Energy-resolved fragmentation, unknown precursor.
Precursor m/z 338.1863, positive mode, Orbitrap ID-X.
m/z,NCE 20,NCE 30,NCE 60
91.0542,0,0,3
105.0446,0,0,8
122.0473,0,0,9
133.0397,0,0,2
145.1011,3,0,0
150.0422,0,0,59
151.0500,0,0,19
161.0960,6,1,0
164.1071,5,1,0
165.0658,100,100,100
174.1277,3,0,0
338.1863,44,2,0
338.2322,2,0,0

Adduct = [M+H]+
Fragments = 165.0658 C8H9N2O2+, 151.0500 C7H7N2O2+, 150.0422 C7H6N2O2+
Formula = C20H23N3O2
Smiles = c1(NC(=O)N2CC3(CCC3)C2c2ccccc2)ccc(OC)nc1C
